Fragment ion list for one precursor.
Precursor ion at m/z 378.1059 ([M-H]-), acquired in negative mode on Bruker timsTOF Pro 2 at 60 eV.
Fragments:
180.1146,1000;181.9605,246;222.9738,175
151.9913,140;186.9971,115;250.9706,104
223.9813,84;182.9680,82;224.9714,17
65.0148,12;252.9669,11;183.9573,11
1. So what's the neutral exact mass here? 379.1121
2. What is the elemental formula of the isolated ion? C18H21ClN3O2S-
3. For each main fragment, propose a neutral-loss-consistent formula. 250.9706 C10H4ClN2O2S-; 222.9738 C9H4ClN2OS-; 186.9971 C9H3N2OS-
4. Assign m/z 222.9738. C9H4ClN2OS-
5. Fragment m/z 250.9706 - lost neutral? C8H17N
6. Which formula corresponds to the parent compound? C18H22ClN3O2S
7. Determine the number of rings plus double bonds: 9
8. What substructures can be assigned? amide, methoxy, secondary amine, benzene ring, piperidine, thiazole, aryl chloride
9. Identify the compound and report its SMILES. COc1ccc(-c2csc(NC(=O)CCC3CCNCC3)n2)cc1Cl
